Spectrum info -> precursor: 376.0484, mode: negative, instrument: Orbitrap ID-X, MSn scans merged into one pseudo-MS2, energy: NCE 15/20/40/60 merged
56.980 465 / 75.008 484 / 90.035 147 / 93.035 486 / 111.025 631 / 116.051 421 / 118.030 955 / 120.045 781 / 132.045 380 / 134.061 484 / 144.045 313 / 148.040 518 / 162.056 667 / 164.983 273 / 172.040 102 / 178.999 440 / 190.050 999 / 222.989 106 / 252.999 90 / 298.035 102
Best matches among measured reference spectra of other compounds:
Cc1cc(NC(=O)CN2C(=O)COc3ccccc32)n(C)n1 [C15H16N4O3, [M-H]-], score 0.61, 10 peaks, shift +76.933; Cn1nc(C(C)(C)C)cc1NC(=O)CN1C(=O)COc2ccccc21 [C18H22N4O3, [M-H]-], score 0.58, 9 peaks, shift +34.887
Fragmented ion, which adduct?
[M-H]-
Which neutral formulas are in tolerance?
C18H16FNO3S2 (+0.3 ppm), C13H23Cl2FNO2PS (+2.3 ppm), C19H9F2N5S (+2.7 ppm), C11H14ClFN7O3P (-3.1 ppm), C21H15NO2S2 (+3.3 ppm); 77 CHNOPSFCl formulas within 5 ppm
Elemental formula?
C18H16FNO3S2
Molecular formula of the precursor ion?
C18H15FNO3S2-
Structure, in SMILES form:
O=C(COc1ccccc1F)NCC(O)c1ccc(-c2cccs2)s1
